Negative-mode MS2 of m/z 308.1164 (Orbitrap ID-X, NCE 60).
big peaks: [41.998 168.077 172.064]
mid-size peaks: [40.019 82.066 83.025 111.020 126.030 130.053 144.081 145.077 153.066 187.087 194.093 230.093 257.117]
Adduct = [M+Cl]-
Neutral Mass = 273.1477
Formula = C15H19N3O2
Fragments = 168.077 C7H10N3O2-, 83.025 C3H3N2O-, 41.998 CNO-
Diagnostic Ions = 41.998 = cyanate
Rdbe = 8
Groups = benzene ring, pyrimidine
Smiles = CC(Nc1cc(=O)n(C(C)C)c(=O)[nH]1)c1ccccc1
Name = Mavacamten
